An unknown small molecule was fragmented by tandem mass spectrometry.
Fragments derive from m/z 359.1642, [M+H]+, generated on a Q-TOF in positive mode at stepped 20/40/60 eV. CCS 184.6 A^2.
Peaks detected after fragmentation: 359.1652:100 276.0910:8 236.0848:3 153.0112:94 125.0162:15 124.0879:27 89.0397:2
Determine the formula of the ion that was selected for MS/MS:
C19H24ClN4O+
Suggest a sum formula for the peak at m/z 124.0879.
C6H10N3+
Fragment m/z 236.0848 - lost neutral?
C6H9N3
Determine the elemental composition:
C19H23ClN4O
double_bond_equivalents:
10
2D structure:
Cc1ccc(C(=O)N2CCCCC2c2nnc3n2CCCC3)c(Cl)c1
So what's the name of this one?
1-(2-chloro-4-methylbenzoyl)-2-{5H,6H,7H,8H-[1,2,4]triazolo[4,3-a]pyridin-3-yl}piperidine
